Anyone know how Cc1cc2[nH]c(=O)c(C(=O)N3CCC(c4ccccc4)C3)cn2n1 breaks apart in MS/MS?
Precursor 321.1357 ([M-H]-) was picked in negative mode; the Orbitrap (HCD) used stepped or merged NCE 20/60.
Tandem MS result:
41.9980 3 CNO-
92.0501 10
106.0406 6 C5H4N3-
119.0372 4
119.0485 6 C6H5N3-
120.0451 18
147.0434 11 C7H5N3O-
148.0512 10 C7H6N3O-
164.0347 3
191.0568 3 C8H7N4O2-
321.1357 100 C18H17N4O2-
